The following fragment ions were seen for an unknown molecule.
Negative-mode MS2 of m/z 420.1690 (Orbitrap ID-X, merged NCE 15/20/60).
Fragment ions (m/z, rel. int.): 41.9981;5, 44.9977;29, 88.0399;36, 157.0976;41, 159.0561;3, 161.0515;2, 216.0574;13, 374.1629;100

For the [M+HCOO]- case the neutral comes to 420.1690 - 44.9982 = 375.1708 Da.
Of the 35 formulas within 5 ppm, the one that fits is C18H22FN5O3 (+0.3 ppm, RDBE 10).
Explaining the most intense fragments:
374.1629 C18H21FN5O3-, loss of formic acid from the adduct (CH2O2)
216.0574 C11H7FN3O-, loss of C8H16N2O4
157.0976 C7H13N2O2-, loss of C12H10FN3O3
88.0399 C3H6NO2-, loss of C16H17FN4O3
41.9981 CNO-, loss of C18H23FN4O4; cyanate
Parts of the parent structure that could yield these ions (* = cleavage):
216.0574 *C(=O)NCc1ccc(-n2ccnc2)c(F)c1
157.0976 *N1CCN(C(=O)COC)CC1
88.0399 *N(*)C(=O)COC
Verdict: COCC(=O)N1CCN(C(=O)NCc2ccc(-n3ccnc3)c(F)c2)CC1 (formula C18H22FN5O3).
